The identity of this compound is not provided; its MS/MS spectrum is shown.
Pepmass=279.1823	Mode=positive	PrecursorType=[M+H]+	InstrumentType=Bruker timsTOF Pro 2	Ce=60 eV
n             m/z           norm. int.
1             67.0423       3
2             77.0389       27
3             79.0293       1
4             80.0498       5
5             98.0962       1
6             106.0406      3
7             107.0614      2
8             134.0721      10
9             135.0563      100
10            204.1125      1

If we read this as [M+H]+, the neutral should be 279.1823 - 1.0073 = 278.1750 Da.
Note: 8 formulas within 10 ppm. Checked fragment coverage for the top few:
C11H23FN4O3 -1.4 ppm, 78%
C14H22N4O2 +2.7 ppm, 100%
C12H27N2O3P -3.3 ppm, 78%
C13H27ClN2O2 -3.9 ppm, 77%
C9H23ClN8 +5.8 ppm, 69%
C14H22N4O2 was retained as the molecular formula: +2.7 ppm, RDBE 6, best fragment agreement.
Peak-by-peak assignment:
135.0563 C7H7N2O+, loss of C7H16N2O
134.0721 C7H8N3+, loss of C7H15NO2
106.0406 C5H4N3+, loss of C9H19NO2
80.0498 C5H6N+, loss of C9H17N3O2
Candidate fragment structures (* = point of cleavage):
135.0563 *C(=O)c1n[nH]c2c1CCC2
Compound: 1-(4-{1H,4H,5H,6H-cyclopenta[c]pyrazole-3-carbonyl}piperazin-1-yl)propan-2-ol. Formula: C14H22N4O2. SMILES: CC(O)CN1CCN(C(=O)c2n[nH]c3c2CCC3)CC1.
